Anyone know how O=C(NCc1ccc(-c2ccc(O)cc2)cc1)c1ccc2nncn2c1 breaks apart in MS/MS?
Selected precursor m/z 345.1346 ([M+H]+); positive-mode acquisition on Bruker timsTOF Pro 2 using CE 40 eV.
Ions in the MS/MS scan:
Peak m/z	rel. int.	ion
118.0408	43	C6H4N3+
120.0559	160	C6H6N3+
148.0514	234	C7H6N3O+
163.0625	253	C7H7N4O+
175.0625	69	C8H7N4O+
183.0813	999	C13H11O+
198.0924	122	C13H12NO+
345.1356	123	C20H17N4O2+
